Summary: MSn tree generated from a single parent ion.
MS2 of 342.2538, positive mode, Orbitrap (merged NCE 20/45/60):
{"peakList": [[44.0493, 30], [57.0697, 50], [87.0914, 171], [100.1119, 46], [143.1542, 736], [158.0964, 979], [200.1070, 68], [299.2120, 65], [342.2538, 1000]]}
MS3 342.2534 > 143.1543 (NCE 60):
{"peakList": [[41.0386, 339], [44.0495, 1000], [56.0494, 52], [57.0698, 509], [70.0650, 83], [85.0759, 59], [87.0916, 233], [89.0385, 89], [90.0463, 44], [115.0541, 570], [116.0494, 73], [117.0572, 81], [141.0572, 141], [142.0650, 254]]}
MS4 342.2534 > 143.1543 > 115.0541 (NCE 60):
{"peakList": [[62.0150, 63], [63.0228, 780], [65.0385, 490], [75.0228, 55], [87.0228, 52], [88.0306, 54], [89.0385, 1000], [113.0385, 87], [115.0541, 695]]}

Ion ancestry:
C21H32N3O+ -(C13H13NO)-> C8H19N2+
{"adduct": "[M+H]+", "formula": "C21H31N3O", "smiles": "CCn1ccc2ccc(CCC(=O)N3CCN(CC(C)C)CC3)cc21", "name": "3-(1-ETHYL-1H-INDOL-6-YL)-1-[4-(2-METHYLPROPYL)PIPERAZIN-1-YL]PROPAN-1-ONE"}
